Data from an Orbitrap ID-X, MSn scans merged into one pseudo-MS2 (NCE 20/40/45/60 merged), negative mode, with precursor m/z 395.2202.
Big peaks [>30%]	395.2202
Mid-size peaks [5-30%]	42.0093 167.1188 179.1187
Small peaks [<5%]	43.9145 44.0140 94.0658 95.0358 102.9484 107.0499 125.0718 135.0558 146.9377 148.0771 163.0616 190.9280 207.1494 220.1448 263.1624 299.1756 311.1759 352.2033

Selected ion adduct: [M-H]-. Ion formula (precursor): C21H27N6O2-. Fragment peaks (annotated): 311.1759 C19H23N2O2-; 179.1187 C10H15N2O-; 167.1188 C9H15N2O-; 94.0658 C6H8N-. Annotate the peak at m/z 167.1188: C9H15N2O-. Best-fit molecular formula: C21H28N6O2. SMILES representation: O=C(NC1CCN(C(=O)CCc2ccccc2)CC1)C1CCc2nnnn2CC1. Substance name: N-[1-(3-phenylpropanoyl)piperidin-4-yl]-5H,6H,7H,8H,9H-[1,2,3,4]tetrazolo[1,5-a]azepine-7-carboxamide.
